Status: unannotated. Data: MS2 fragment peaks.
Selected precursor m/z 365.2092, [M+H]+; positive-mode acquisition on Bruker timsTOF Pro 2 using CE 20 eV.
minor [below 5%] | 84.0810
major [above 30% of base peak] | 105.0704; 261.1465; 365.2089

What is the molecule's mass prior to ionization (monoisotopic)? 364.2012. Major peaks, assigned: 261.1465 C12H17N6O+; 105.0704 C8H9+. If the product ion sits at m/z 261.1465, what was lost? C8H8. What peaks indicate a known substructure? 84.0810 = tetrahydropyridinium (piperidine type). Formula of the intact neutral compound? C20H24N6O. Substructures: amide, tertiary amine, benzene ring, pyridine, piperidine. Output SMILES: CC(c1ccccc1)N1CCC(NC(=O)c2cnc3c(c2)nnn3C)CC1.
